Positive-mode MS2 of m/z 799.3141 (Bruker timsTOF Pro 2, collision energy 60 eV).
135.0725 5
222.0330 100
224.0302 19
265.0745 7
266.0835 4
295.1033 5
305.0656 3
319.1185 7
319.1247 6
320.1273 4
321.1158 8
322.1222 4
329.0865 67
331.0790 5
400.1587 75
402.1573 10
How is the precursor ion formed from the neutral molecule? [2M+H]+. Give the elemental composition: C19H24ClF2N3O2. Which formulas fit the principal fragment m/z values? 135.0725 C5H9F2N2+. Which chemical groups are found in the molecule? amide; lactam; tertiary amine; benzene ring; piperazine; aryl chloride. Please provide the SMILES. CCC1CN(C(=O)c2cc(N3CCCC3=O)ccc2Cl)CCN1CC(F)F. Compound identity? 1-{4-chloro-3-[4-(2,2-difluoroethyl)-3-ethylpiperazine-1-carbonyl]phenyl}pyrrolidin-2-one.
